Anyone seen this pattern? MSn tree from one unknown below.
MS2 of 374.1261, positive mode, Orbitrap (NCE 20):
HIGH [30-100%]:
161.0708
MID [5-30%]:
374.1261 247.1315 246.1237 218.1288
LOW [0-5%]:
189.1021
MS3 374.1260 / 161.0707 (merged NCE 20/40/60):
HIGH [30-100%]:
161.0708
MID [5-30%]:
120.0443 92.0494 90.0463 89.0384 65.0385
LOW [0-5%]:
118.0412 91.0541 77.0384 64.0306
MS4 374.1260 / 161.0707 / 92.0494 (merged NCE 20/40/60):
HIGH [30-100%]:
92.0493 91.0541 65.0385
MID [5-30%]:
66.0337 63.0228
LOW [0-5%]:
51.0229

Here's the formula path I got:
C19H21ClN3O3+, minus C10H12ClNO2 gives C9H9N2O+
ADDUCT	[M+H]+
FORMULA	C19H20ClN3O3
SMILES	Cn1nc(CNC(=O)C(C)(C)Oc2ccc(Cl)cc2)cc1-c1ccco1
